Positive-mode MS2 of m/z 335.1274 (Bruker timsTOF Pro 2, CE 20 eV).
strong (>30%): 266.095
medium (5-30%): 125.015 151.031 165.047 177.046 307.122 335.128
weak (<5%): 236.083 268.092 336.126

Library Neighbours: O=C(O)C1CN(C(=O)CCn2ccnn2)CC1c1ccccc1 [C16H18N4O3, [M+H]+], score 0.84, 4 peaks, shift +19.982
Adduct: [M+H]+
Neutral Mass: 334.1197
Formula: C16H19ClN4O2
Precursor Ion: C16H20ClN4O2+
Fragments: 266.095 C14H17ClNO2+, 177.046 C11H10Cl+, 165.047 C10H10Cl+, 151.031 C9H8Cl+, 125.015 C7H6Cl+
Diagnostic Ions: 125.015 = chlorobenzyl
Smiles: O=C(CCn1ccnn1)N1CC(CO)C(c2ccc(Cl)cc2)C1
